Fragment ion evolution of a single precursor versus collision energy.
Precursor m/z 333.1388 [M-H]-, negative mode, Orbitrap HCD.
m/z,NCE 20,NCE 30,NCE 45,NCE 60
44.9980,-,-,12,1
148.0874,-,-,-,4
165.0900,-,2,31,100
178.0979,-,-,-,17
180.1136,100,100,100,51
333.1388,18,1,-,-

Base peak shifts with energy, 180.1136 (C9H14N3O-) first, then 165.0900 (C8H11N3O-) at the top of the ramp.
FRAGMENTS	180.1136 C9H14N3O-, 178.0979 C9H12N3O-, 165.0900 C8H11N3O-
FORMULA	C16H22N4O2S
SMILES	C1OCCCC1c1cc(NC(=O)NC(C)c2cccs2)n(C)n1
